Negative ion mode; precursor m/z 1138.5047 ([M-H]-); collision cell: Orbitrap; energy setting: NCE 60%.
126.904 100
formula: C20H14I6N2O6
precursor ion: C20H13I6N2O6-
diagnostic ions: 126.904 = iodide
class: Benzene and substituted derivatives / Benzoic acids and derivatives
groups: carboxylic acid, amide, benzene ring
smiles: O=C(CCCCC(=O)Nc1c(I)cc(I)c(C(=O)O)c1I)Nc1c(I)cc(I)c(C(=O)O)c1I
name: Iodipamide
